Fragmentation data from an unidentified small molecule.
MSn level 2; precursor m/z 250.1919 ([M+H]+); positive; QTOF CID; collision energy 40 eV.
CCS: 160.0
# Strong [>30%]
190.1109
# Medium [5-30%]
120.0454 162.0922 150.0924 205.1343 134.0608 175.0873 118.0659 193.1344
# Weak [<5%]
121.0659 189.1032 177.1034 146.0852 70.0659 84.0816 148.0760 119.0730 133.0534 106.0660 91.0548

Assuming [M+H]+, what neutral mass results? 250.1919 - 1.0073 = 249.1846 Da.
The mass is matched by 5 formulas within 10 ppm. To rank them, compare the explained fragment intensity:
C14H23N3O +2.1 ppm, 93%
C7H20FN9 +8.2 ppm, 54%
C11H24FN3O2 -2.5 ppm, 9%
C12H28NO2P -4.6 ppm, 3%
Checked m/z 120.0454 again - fits C7H6NO+ under C14H23N3O, nothing fits under C7H20FN9.
C14H23N3O explains the most fragment signal, so it is taken as the formula (+2.1 ppm, 5 rings plus double bonds).
Consistent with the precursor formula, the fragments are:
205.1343 C12H17N2O+, loss of C2H7N
193.1344 C11H17N2O+, loss of C3H7N
190.1109 C11H14N2O+, loss of C3H10N
175.0873 C10H11N2O+, loss of C4H13N
162.0922 C10H12NO+, loss of C4H12N2
150.0924 C9H12NO+, loss of C5H12N2
134.0608 C8H8NO+, loss of C6H16N2
120.0454 C7H6NO+, loss of C7H18N2
118.0659 C8H8N+, loss of C6H16N2O
Fragment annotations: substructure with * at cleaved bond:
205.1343 *CN1CCN(c2ccccc2OC)CC1
193.1344 *N1CCN(c2ccccc2OC)CC1
190.1109 *N1CCN(c2ccccc2OC)CC1
175.0873 *Oc1ccccc1N1CCN(*)CC1
Formula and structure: C14H23N3O; COc1ccccc1N1CCN(CCCN)CC1
